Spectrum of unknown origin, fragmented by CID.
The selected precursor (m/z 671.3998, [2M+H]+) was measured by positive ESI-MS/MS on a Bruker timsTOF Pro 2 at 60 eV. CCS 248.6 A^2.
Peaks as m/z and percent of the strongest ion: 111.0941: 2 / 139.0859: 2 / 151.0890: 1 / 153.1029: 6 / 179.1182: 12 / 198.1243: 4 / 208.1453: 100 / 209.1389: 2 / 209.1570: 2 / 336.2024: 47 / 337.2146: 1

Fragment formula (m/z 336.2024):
C16H26N5O3+
Based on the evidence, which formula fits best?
C16H25N5O3
RDBE:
7
What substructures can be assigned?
amide, lactam, tertiary amine, piperidine, piperazine
Suggested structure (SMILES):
N1CCN(C(=O)CN2CCCC(c3nnc(CC)o3)C2C)CC1=O
